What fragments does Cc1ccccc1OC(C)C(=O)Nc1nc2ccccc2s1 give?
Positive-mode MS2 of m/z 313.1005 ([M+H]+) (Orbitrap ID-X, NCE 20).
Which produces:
peak_mz	135.080	150.025	151.032	177.048	205.043	206.051	313.098
INTENSITY	10	4	22	62	4	13	100
